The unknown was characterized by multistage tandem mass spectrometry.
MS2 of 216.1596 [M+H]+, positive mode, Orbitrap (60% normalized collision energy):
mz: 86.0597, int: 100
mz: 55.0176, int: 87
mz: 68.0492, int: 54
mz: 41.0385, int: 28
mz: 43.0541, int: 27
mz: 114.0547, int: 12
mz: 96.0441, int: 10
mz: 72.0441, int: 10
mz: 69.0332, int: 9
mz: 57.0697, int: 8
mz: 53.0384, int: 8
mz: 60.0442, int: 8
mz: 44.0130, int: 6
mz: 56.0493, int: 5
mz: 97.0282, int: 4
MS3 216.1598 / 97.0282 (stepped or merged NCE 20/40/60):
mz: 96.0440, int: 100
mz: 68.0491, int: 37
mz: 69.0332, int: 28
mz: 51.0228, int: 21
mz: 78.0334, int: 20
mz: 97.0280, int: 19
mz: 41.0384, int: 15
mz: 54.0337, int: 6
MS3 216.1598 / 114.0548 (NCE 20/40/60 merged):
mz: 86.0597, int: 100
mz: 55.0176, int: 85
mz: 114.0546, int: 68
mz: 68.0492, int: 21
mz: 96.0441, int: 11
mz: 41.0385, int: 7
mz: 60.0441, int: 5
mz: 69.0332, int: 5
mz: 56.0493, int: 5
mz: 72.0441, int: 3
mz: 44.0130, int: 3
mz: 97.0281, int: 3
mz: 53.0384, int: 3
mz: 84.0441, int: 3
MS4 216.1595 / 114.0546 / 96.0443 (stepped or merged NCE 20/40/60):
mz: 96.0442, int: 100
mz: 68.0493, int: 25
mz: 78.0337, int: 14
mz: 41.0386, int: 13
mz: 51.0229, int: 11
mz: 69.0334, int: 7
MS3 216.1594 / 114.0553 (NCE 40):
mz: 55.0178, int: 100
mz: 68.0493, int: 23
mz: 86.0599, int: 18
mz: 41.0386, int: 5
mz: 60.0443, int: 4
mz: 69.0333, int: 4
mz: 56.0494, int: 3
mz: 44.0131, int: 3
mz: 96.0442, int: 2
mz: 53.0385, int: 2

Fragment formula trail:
C11H22NO3+, minus C6H17NO gives C5H5O2+
C11H22NO3+, minus C6H14O gives C5H8NO2+, minus H2O gives C5H6NO+
{"formula": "C11H21NO3", "name": "Hexaminolevulinate", "smiles": "CCCCCCOC(=O)CCC(=O)CN"}
